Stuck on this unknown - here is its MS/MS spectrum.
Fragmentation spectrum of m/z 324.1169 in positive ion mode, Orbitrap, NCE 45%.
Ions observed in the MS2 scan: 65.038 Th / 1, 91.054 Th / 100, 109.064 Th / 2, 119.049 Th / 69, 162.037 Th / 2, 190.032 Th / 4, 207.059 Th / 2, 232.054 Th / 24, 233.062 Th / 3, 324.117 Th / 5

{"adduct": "[M+H]+", "neutral_mass": "323.1092", "precursor_ion": "C18H18N3OS+", "formula": "C18H17N3OS", "groups": "ketone; aniline nitrogen; benzene ring; thiazole", "smiles": "Cc1ccc(C(=O)c2sc(NCc3ccccc3)nc2N)cc1"}
